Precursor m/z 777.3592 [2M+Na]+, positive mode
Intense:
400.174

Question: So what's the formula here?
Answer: C21H23N5O2
Question: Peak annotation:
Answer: 400.174 C21H23N5NaO2+
Question: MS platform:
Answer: Bruker timsTOF Pro 2
Question: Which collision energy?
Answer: stepped 20/40/60 eV
Question: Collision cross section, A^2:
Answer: 275.0
